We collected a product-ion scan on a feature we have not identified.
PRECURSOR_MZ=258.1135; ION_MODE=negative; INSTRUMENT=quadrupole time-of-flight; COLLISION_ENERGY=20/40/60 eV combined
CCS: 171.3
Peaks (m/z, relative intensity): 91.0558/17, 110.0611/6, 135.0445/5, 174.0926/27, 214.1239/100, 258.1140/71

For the [M-H]- case the neutral comes to 258.1135 + 1.0073 = 259.1208 Da.
Mass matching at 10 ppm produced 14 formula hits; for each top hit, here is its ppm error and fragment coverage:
C15H17NO3 -0.3 ppm, 97%
C6H19FN5O3P -0.7 ppm, 96%
C7H19ClFN5O2 -1.4 ppm, 68%
C10H18ClN5O +3.0 ppm, 35%
C9H18N5O2P +3.7 ppm, 35%
Top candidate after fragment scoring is C15H17NO3 at -0.3 ppm with RDBE 8.
Assigned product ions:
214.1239 C14H16NO-, loss of carbon dioxide (CO2)
174.0926 C11H12NO-, loss of C4H4O2
135.0445 C8H7O2-, loss of C7H9NO
110.0611 C6H8NO-, loss of C9H8O2
91.0558 C7H7-, loss of C8H9NO3
Cleaved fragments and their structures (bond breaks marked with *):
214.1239 *c1ccc(CCNC(=O)C2CC=CC2)cc1
135.0445 *Cc1ccc(C(=O)O)cc1
110.0611 *NC(=O)C1CC=CC1
91.0558 *Cc1ccc(*)cc1
In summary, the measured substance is C(=O)(NCCc1ccc(C(=O)O)cc1)C1CC=CC1, of composition C15H17NO3.
